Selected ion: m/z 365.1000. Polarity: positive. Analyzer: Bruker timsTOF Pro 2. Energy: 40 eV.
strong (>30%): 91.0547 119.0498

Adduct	[M+H]+
Neutral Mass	364.0915
Formula	C17H20N2O3S2
Fragments	119.0498 C8H7O+; 91.0547 C7H7+
Smiles	C1CN(S(=O)(=O)c2cccs2)CCCN1C(=O)c1cccc(C)c1
